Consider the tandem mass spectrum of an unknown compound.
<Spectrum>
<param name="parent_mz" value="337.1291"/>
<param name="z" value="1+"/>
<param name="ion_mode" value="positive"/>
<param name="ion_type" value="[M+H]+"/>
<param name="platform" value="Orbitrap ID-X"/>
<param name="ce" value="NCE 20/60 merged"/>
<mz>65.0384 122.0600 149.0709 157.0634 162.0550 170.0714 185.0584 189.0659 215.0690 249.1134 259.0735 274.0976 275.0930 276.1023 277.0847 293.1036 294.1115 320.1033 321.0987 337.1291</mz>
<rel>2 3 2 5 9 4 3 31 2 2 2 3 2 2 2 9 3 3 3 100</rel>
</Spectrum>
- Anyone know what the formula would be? C18H16N4O3
- Structure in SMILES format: COc1ccc(Nc2nccc(Nc3cccc(C(=O)O)c3)n2)cc1
